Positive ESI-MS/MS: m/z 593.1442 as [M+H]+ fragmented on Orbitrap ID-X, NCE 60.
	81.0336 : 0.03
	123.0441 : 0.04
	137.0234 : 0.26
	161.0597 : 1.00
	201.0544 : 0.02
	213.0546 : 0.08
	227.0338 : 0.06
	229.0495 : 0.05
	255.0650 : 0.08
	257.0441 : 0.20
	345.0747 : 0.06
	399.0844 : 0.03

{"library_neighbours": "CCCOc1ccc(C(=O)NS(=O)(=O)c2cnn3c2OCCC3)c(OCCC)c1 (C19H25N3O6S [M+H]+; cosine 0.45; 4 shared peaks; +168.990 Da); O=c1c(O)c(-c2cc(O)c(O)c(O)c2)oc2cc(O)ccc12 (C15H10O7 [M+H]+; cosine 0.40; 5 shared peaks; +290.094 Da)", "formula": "C34H24O10", "smiles": "O1c2cc(-c3cc4ccc(O)cc4o3)cc(O)c2C2C(=O)C3(C)CC(c4ccc(O)cc4O3)C23OC13c1ccc(O)cc1O", "name": "Mulberrofuran q"}
